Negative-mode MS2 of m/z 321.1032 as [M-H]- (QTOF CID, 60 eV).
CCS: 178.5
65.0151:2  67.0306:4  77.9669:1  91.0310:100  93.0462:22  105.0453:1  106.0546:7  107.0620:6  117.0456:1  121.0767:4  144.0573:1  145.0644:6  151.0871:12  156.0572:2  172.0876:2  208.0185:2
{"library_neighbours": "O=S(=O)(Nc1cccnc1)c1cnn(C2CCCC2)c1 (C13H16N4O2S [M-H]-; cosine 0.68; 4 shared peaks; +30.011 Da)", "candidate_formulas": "C14H18N4O3S (+1.6 ppm), C9H13F3N8O2 (-2.7 ppm), C15H19N2O4P (+6.9 ppm); 62 CHNOPSFCl formulas within 10 ppm", "formula": "C14H18N4O3S", "rdbe": "8", "groups": "sulfonamide, pyridine, pyrazole", "smiles": "Cc1cccc(NS(=O)(=O)c2cnn(C3CCOCC3)c2)n1", "name": "N-(6-methylpyridin-2-yl)-1-(oxan-4-yl)-1H-pyrazole-4-sulfonamide"}
